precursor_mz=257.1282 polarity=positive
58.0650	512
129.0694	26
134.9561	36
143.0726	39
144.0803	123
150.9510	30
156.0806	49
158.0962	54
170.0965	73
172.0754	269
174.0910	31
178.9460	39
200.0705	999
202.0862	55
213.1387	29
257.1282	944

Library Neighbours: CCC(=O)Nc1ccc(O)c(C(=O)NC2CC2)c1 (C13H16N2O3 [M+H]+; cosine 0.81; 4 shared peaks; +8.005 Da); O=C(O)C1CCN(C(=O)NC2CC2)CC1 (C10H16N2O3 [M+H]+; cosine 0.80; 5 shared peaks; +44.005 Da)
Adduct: [M+H]+
Formula: C15H16N2O2
Precursor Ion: C15H17N2O2+
Fragments: 202.0862 C12H12NO2+; 200.0705 C12H10NO2+; 172.0754 C11H10NO+; 170.0965 C12H12N+; 158.0962 C11H12N+; 156.0806 C11H10N+; 144.0803 C10H10N+; 58.0650 C3H8N+
Smiles: CCN1CCc2nc3ccccc3c(C(=O)O)c2C1
Instrument: Orbitrap ID-X
Collision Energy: merged NCE 20/30/60
